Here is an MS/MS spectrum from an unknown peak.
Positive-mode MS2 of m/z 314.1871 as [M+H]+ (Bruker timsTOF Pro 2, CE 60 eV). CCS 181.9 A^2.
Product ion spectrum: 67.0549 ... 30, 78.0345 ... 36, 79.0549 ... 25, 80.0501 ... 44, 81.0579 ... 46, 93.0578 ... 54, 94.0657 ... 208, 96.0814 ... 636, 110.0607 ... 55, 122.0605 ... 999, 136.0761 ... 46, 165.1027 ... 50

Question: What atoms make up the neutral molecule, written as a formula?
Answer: C18H23N3O2
Question: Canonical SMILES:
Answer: CCc1ccc(NC(=O)CN2CCC(c3ncco3)CC2)cc1
Question: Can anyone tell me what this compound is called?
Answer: N-(4-ethylphenyl)-2-[4-(1,3-oxazol-2-yl)piperidin-1-yl]acetamide
